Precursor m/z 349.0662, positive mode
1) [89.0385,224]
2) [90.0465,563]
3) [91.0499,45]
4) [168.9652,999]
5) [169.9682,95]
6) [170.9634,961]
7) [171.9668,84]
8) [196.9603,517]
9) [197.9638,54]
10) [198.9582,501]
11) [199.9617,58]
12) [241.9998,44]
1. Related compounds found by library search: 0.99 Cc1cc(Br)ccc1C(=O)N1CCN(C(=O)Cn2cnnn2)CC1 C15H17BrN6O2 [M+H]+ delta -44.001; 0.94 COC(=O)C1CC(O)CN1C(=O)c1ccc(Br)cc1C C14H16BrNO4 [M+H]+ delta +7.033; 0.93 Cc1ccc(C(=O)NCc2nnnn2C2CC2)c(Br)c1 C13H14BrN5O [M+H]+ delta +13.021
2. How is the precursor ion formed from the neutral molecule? [M+H]+
3. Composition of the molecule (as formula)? C15H17BrN4O
4. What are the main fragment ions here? 196.9603 C8H6BrO+; 168.9652 C7H6Br+; 90.0465 C7H6+; 89.0385 C7H5+
5. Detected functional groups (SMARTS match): amide, benzene ring, aryl bromide
6. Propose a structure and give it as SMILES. Cc1cc(Br)cc(C(=O)NCCn2cnnc2C2CC2)c1
7. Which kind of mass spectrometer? Bruker timsTOF Pro 2
8. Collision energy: 60 eV
9. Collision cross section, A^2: 177.8
